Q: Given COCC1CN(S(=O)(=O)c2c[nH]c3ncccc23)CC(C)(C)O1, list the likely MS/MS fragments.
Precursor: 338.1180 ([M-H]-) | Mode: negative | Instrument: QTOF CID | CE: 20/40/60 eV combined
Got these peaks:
338.1178 <999> C15H20N3O4S-
179.9999 <241> C7H4N2O2S-
132.0332 <253>
116.0378 <556> C7H4N2-
115.0303 <114> C7H3N2-
